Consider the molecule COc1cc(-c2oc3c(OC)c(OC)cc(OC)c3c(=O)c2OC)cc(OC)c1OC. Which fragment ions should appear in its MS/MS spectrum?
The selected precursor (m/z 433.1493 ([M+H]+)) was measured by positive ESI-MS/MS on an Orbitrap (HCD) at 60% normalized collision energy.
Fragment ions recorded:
403.1031 : 0.541
373.0557 : 0.371
360.0846 : 0.283
359.0766 : 0.349
357.0980 : 0.178
345.0612 : 0.351
343.0818 : 0.216
342.0738 : 0.633
331.0816 : 0.407
327.0504 : 0.322
314.0795 : 0.197
289.0713 : 0.252
288.0636 : 0.193
211.0243 : 0.771
195.0656 : 0.242
183.0294 : 1.000
